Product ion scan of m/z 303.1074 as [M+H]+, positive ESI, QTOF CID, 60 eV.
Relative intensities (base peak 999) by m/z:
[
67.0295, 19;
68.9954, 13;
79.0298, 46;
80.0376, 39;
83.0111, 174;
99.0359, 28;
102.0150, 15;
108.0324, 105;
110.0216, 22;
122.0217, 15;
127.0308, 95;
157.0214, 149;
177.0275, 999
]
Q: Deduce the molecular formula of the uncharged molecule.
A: C12H13F3N4O2
Q: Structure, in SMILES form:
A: Cc1cc(CN(C)C(=O)c2ccn(CC(F)(F)F)n2)no1
